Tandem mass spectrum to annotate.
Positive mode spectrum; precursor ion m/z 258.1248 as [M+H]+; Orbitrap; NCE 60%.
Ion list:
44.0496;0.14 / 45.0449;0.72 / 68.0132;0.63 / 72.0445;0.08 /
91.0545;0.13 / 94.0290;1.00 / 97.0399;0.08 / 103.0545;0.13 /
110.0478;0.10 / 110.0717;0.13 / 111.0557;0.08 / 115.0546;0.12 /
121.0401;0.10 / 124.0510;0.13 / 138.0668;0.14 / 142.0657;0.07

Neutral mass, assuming [M+H]+: 258.1248 - 1.0073 = 257.1175 Da.
We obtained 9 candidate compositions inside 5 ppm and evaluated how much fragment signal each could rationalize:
C11H16FN3O3 -0.2 ppm, 95%
C12H20NO3P -2.2 ppm, 56%
C13H20ClNO2 -2.9 ppm, 53%
C14H15N3O2 +4.3 ppm, 100%
Final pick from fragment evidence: C14H15N3O2, at +4.3 ppm, RDBE 9.
Key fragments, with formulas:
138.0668 C6H8N3O+, loss of C8H8O
124.0510 C5H6N3O+, loss of C9H10O
115.0546 C9H7+, loss of C5H9N3O2
110.0717 C5H8N3+, loss of C9H8O2
103.0545 C8H7+, loss of C6H9N3O2
91.0545 C7H7+, loss of C7H9N3O2; benzyl/tropylium
44.0496 C2H6N+, loss of C12H10N2O2
Fragment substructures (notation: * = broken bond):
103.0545 *CC(*)c1ccccc1
91.0545 *C(*)c1ccccc1
Pretty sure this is O=c1cc(N2CCOC(c3ccccc3)C2)nc[nH]1 - formula checks out as C14H15N3O2.
Stereo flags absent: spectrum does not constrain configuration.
